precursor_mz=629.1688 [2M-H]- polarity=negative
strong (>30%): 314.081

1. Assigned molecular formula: C15H14ClN5O
2. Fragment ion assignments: 314.081 C15H13ClN5O-
3. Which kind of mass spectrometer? Bruker timsTOF Pro 2
4. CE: 20 eV
5. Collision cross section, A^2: 274.7
